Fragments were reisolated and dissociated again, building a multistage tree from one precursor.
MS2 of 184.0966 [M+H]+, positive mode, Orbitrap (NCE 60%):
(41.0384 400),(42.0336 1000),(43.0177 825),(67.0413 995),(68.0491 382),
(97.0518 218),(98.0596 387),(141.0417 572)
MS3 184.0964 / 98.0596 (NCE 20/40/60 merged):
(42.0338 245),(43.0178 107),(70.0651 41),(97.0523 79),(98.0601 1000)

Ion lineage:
C9H14NO3+, minus C4H6O2 gives C5H8NO+
Q: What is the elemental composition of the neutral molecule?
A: C9H13NO3
Q: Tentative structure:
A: Cc1nc(CC(C)C)oc1C(=O)O
